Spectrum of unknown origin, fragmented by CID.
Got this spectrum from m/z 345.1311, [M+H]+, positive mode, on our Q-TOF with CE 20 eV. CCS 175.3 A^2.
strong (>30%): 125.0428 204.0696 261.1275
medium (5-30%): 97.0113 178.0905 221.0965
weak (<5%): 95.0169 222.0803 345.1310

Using [M+H]+, the arithmetic 345.1311 - 1.0073 gives 344.1238 Da for M.
78 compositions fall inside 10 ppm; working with C15H24N2O3S2 (+2.9 ppm; RDBE 5).
Going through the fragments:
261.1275 C11H21N2O3S+, loss of C4H4S
221.0965 C8H17N2O3S+, loss of C7H8S
204.0696 C8H14NO3S+, loss of C7H11NS
178.0905 C7H16NO2S+, loss of C8H9NOS
125.0428 C7H9S+, loss of C8H16N2O3S
Cleavage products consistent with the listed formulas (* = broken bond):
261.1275 *C(CC)NC(=O)N1CCC(S(=O)(=O)CC)CC1
221.0965 *NC(=O)N1CCC(S(=O)(=O)CC)CC1
204.0696 *C(=O)N1CCC(S(=O)(=O)CC)CC1
178.0905 *N1CCC(S(=O)(=O)CC)CC1
Record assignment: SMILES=C1CN(C(=O)NC(CC)c2cccs2)CCC1S(=O)(=O)CC; formula=C15H24N2O3S2
Heads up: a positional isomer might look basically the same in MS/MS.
